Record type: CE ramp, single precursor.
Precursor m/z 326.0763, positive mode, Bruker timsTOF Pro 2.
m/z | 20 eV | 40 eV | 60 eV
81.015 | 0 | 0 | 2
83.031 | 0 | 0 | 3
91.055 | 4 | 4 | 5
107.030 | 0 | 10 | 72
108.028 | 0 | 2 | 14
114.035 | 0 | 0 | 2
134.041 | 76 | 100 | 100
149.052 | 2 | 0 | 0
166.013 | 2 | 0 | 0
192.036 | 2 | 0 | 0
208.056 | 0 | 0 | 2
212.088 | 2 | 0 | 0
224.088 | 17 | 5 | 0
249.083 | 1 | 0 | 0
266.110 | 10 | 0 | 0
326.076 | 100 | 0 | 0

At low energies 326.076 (C17H13FN3OS+) dominates the spectrum; 134.041 (C8H5FN+) does so at high energies.
How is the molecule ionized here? [M+H]+
Label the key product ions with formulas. 134.041 C8H5FN+, 107.030 C7H4F+
Identify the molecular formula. C17H12FN3OS
SMILES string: N#Cc1ccc(F)c(CSc2nnc(Cc3ccccc3)o2)c1
Compound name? 3-{[(5-benzyl-1,3,4-oxadiazol-2-yl)sulfanyl]methyl}-4-fluorobenzonitrile
